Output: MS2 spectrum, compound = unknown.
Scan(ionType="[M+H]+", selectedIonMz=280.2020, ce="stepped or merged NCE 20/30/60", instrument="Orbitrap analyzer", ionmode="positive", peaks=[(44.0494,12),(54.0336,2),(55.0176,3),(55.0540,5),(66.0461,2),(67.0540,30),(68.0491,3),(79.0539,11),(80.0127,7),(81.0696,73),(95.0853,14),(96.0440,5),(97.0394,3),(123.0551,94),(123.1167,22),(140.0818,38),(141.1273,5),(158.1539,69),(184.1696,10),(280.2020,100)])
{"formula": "C15H25N3O2", "smiles": "CC(NC(CCO)C1CCCCC1)c1ccc(=O)[nH]n1"}
